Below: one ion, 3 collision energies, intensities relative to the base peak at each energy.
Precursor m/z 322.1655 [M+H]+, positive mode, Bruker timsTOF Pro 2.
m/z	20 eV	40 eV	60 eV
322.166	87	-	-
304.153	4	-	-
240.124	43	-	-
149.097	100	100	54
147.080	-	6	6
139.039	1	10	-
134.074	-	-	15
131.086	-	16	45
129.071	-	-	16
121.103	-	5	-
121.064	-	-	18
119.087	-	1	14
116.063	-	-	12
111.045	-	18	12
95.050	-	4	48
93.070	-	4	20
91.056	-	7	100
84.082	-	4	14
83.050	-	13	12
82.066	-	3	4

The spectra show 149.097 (C10H13O+) as the strongest signal at low energy, with 91.056 (C7H7+) taking its place at high energy.
FRAGMENTS	240.124 C12H18NO4+; 149.097 C10H13O+; 134.074 C9H10O+; 131.086 C10H11+; 129.071 C10H9+; 121.064 C8H9O+; 119.087 C9H11+; 116.063 C9H8+
FORMULA	C17H23NO5
SMILES	Cc1ccc(C2CCCCN2C(=O)C2=CC(O)C(O)C(O)C2)o1
